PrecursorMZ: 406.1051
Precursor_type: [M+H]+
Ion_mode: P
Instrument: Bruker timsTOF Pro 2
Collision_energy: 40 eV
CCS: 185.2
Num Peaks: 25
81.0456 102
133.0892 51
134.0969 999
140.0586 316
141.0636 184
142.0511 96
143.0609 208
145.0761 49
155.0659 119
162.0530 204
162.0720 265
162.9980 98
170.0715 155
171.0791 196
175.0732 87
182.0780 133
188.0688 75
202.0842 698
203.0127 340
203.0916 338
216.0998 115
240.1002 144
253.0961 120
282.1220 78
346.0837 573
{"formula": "C16H18F3N3O4S", "smiles": "COC(=O)Cn1cc(S(=O)(=O)Nc2ccc(C(C)(C)C(F)(F)F)cc2)cn1", "name": "methyl 2-(4-{[4-(1,1,1-trifluoro-2-methylpropan-2-yl)phenyl]sulfamoyl}-1H-pyrazol-1-yl)acetate"}
